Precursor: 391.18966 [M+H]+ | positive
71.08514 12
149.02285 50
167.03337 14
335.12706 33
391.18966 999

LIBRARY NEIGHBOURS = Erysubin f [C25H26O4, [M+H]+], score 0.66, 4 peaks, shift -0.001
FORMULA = C25H26O4
NP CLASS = Shikimates and Phenylpropanoids / Flavonoids
GROUPS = phenol; benzene ring; prenyl
SMILES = CC(C)=CCc1cc(-c2cc(=O)c3cc(CC=C(C)C)c(O)cc3o2)ccc1O
NAME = Licoflavone B
REPORTED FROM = Glycyrrhiza inflata, Glycyrrhiza glabra
INSTRUMENT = Orbitrap ID-X
COLLISION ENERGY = NCE 20%
